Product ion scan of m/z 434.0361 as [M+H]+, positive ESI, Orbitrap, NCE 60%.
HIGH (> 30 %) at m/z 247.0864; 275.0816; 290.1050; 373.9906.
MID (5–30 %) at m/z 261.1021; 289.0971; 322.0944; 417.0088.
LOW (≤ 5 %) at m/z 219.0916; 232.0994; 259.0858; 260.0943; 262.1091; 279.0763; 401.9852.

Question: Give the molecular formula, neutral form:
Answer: C18H16IN3O2
Question: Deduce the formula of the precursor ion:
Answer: C18H17IN3O2+
Question: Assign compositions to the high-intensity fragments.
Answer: 373.9906 C16H11IN2O+, 290.1050 C18H14N2O2+, 289.0971 C18H13N2O2+, 275.0816 C17H11N2O2+, 261.1021 C17H13N2O+
Question: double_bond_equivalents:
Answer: 12
Question: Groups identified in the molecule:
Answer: amide; methoxy; aniline nitrogen; benzene ring; pyridine
Question: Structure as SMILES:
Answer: COc1cccc(Nc2c(C(N)=O)cnc3c(C)cc(I)cc23)c1
